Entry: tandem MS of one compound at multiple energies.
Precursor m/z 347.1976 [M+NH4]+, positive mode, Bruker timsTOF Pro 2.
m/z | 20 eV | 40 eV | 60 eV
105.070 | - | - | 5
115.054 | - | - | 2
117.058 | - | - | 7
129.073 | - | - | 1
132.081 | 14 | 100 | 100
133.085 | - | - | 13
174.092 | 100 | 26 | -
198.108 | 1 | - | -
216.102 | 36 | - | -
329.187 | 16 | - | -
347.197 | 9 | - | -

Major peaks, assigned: 216.102 C11H12N4O+; 174.092 C11H12NO+
Formula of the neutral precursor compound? C17H20FN5O
2D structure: CN(CC1CC(F)CN1c1ccncn1)C(=O)Cc1cccnc1
